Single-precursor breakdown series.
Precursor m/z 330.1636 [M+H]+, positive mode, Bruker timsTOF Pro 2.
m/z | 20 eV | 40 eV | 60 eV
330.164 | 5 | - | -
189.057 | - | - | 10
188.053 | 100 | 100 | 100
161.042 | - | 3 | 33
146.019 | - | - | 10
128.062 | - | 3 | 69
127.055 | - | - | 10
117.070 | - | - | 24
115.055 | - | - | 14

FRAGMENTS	188.053 C11H10NS+, 117.070 C9H9+, 115.055 C9H7+
FORMULA	C18H23N3OS
SMILES	Cc1ncsc1-c1ccc(CN2CCNC(=O)C2C(C)C)cc1
